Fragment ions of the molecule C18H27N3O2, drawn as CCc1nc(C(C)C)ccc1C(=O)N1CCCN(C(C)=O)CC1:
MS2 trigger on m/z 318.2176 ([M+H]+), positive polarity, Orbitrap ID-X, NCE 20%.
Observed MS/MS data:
strong (>30%): 176.1072 [C11H14NO+] 318.2181 [C18H28N3O2+]
medium (5-30%): 70.0649 [C4H8N+] 168.1382 196.1331
weak (<5%): 110.0598 [C6H8NO+]
